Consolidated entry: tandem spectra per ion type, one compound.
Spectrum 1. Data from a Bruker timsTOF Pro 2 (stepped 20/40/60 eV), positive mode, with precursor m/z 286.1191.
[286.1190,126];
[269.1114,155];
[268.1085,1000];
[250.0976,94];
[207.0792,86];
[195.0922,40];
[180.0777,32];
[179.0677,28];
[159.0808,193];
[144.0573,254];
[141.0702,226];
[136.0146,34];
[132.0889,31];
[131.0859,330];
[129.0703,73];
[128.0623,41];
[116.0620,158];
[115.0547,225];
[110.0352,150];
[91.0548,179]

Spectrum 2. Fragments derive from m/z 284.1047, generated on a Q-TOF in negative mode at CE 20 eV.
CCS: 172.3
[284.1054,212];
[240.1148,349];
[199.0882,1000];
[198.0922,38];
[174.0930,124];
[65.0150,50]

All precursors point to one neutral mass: 285.1118 from 286.1191 as [M+H]+, 285.1120 from 284.1047 as [M-H]-.
Which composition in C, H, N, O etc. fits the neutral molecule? C15H15N3O3. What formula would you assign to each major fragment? from the [M+H]+ precursor, 268.1085 C15H14N3O2+, 159.0808 C11H11O+, 141.0702 C11H9+, 131.0859 C10H11+, 115.0547 C9H7+. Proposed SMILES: Cc1cccc(C2CC2C(=O)Nc2cc(C(=O)O)[nH]n2)c1.
